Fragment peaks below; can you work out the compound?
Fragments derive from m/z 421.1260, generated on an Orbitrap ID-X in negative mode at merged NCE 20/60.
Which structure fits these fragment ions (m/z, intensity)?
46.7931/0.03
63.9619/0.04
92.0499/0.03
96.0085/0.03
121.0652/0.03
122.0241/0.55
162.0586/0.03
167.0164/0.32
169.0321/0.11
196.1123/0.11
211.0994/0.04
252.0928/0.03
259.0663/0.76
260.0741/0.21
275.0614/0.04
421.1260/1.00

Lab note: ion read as [M-H]-, so M = 421.1260 + 1.0073 = 422.1333 Da.
Filtering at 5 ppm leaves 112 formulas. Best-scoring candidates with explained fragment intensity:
C12H22N8O7S +0.1 ppm, 94%
C20H26N2O4S2 -0.3 ppm, 99%
C16H22F3N4O4P +0.5 ppm, 95%
C20H26N2O4S2 accounts for m/z 63.9619 as O2S-, something the runner-up C16H22F3N4O4P cannot do.
Given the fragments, C20H26N2O4S2 is the most plausible formula (-0.3 ppm; RDBE 9).
Which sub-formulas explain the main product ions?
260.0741 C14H14NO2S-, loss of C6H11NO2S
259.0663 C14H13NO2S-, loss of C6H12NO2S
169.0321 C8H9O2S-, loss of C12H16N2O2S
167.0164 C8H7O2S-, loss of C12H18N2O2S
63.9619 O2S-, loss of C20H25N2O2S
Likely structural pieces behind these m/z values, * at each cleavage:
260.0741 *c1ccc(NS(=O)(=O)c2cc(C)ccc2C)cc1
259.0663 *c1ccc(NS(=O)(=O)c2cc(C)ccc2C)cc1
169.0321 *S(=O)(=O)c1cc(C)ccc1C
167.0164 *S(=O)(=O)c1cc(C)ccc1C
The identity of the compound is Cc1ccc(C)c(S(=O)(=O)Nc2ccc(S(=O)(=O)NC3CCCCC3)cc2)c1, formula C20H26N2O4S2.
